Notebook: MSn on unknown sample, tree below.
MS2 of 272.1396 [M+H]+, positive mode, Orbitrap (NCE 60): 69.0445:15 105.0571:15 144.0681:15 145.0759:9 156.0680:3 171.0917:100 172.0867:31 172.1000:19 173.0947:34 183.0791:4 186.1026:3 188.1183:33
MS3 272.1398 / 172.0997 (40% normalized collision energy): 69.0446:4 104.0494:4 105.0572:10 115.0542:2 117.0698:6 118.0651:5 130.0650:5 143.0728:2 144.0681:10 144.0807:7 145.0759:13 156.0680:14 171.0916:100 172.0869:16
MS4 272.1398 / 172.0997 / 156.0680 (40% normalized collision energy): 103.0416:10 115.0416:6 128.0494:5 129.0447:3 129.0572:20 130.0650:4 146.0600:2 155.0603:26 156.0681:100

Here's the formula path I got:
C15H18N3O2+, minus C4H6NO2 gives C11H12N2+, minus CH4 gives C10H8N2+
Formula: C15H17N3O2
Smiles: C1CC1(O)C(=O)NC(C)c1ccc(-n2ccnc2)cc1
